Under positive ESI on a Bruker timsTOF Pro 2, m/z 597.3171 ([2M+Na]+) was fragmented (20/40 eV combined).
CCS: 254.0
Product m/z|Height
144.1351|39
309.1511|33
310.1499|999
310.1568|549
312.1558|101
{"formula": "C16H21N3O2", "precursor_ion": "C32H42N6NaO4+", "rdbe": "8"}
